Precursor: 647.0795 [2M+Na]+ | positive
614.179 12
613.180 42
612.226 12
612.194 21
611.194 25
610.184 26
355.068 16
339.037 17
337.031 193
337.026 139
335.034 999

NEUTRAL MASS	312.0448
FORMULA	C12H13ClN4O2S
RDBE	8
INSTRUMENT	Bruker timsTOF Pro 2
COLLISION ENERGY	20 eV
CCS	226.4
